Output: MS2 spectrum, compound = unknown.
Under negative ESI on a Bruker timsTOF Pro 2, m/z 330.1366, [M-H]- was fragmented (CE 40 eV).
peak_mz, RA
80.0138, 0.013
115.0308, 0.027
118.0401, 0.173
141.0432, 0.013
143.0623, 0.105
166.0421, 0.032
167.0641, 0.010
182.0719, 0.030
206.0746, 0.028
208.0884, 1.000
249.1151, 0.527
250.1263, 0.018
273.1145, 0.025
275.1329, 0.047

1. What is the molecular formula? C19H17N5O
2. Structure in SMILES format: c1cccnc1-n1nc(C)c2c(C(=O)NCC#C)cc(C3CC3)nc21
